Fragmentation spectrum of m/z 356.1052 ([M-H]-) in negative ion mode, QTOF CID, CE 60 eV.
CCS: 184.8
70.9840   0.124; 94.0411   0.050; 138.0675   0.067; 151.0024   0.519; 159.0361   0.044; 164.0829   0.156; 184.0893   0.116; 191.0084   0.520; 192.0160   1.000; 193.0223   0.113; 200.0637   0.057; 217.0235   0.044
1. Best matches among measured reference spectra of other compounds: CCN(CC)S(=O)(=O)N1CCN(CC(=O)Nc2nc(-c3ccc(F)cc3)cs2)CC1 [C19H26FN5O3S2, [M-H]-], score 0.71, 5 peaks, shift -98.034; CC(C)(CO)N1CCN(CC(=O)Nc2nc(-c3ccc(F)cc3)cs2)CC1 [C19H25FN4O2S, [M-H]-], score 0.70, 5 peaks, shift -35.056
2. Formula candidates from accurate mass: C16H18F3N3OS (+0.6 ppm), C11H16FN9O2S (-1.9 ppm), C17H21ClFNO4 (-5.1 ppm); 90 CHNOPSFCl formulas within 10 ppm
3. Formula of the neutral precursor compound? C16H18F3N3OS
4. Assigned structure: O=C(CN(CCC)CC(F)F)Nc1nc(-c2ccc(F)cc2)cs1
